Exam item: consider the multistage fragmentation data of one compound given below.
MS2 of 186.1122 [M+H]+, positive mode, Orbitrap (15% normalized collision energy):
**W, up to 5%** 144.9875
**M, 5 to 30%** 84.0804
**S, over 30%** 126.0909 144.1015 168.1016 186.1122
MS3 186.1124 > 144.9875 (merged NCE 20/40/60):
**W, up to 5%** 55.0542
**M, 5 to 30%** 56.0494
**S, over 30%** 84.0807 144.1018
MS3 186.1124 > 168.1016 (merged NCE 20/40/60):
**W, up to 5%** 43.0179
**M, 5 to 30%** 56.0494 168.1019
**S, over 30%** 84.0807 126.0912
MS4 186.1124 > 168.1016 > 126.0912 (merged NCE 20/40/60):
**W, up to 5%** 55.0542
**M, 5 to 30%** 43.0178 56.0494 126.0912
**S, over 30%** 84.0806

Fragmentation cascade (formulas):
C9H16NO3+ -(H2O)-> C9H14NO2+ -(C2H2O)-> C7H12NO+
Identify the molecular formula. C9H15NO3. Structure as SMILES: CC(=O)N1CCCCC1CC(=O)O. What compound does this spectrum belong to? 1-Acetyl-2-piperidineacetic Acid.
